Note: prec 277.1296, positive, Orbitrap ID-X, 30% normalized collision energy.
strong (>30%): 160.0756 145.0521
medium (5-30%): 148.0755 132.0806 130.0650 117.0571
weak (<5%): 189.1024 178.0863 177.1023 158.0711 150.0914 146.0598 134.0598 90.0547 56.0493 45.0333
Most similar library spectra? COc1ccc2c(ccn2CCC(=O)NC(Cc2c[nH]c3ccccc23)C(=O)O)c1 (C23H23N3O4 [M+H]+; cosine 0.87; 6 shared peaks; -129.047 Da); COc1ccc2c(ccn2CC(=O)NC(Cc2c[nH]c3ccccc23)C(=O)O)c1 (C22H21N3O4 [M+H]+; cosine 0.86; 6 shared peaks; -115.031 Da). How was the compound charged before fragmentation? [M+H]+. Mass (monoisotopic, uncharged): 276.1222. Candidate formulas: C13H16N4O3 (+0.3 ppm), C13H24O2S2 (+2.0 ppm), C8H19F3N4OS (-3.1 ppm), C9H20F3N2O2P (+3.2 ppm), C10H17FN4O4 (-3.8 ppm); 8 CHNOPSFCl formulas within 5 ppm. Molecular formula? C13H16N4O3. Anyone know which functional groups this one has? amide; methoxy; benzene ring. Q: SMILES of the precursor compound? COCC(=O)NCc1cn(-c2cccc(OC)c2)nn1.
